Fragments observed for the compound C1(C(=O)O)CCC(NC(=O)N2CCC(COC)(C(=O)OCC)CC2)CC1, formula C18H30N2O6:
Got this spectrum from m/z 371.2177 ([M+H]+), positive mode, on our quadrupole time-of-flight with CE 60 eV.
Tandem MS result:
96.0813|999 142.0868|537 156.1024|182 124.0762|138 79.0549|124 81.0707|105 81.0583|101 94.0656|96
